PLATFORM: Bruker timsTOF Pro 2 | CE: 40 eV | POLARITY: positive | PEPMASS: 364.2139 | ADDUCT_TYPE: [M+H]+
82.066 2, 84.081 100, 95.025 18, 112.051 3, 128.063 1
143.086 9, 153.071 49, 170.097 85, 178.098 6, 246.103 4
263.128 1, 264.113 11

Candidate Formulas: C21H25N5O (+2.0 ppm), C20H30ClN3O (-3.1 ppm), C21H30FNOS (+9.4 ppm), C13H26FN7O4 (+9.9 ppm); 31 CHNOPSFCl formulas within 10 ppm
Formula: C21H25N5O
Groups: amide; primary amine; secondary amine; benzene ring; piperidine; pyrazole
Smiles: NCC(NC(=O)c1ccn(C2CCCNC2)n1)c1ccc2ccccc2c1
